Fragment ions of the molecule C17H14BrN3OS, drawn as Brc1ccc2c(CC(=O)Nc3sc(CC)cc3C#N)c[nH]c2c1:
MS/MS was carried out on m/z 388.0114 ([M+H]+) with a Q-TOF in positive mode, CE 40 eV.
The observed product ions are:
(129.0578, 10) C9H7N+; (130.0656, 36) C9H8N+; (153.0485, 3) C7H9N2S+; (157.0524, 5) C10H7NO+; (207.9759, 100) C9H7BrN+
